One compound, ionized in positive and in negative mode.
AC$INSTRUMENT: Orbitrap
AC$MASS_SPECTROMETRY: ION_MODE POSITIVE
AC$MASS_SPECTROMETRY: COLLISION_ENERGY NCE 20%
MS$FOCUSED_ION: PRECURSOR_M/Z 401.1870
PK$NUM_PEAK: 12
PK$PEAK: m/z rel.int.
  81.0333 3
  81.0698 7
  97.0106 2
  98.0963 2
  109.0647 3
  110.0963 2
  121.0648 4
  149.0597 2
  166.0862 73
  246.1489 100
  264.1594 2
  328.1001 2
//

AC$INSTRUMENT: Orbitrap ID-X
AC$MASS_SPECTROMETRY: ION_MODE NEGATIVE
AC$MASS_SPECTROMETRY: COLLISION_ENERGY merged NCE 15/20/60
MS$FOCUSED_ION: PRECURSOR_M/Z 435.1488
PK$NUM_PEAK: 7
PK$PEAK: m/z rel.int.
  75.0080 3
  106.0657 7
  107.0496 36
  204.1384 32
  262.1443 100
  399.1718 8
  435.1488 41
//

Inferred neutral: 400.1797 from 401.1870 as [M+H]+, 400.1794 from 435.1488 as [M+Cl]-
Which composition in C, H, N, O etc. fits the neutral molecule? C22H25FN2O4. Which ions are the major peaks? from the [M+H]+ precursor, 246.1489 C15H20NO2+, 166.0862 C9H12NO2+, 121.0648 C8H9O+, 81.0698 C6H9+. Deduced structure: Cc1cccc(OCC(=O)NC2CCCC(OC(=O)Nc3ccc(F)cc3)C2)c1.
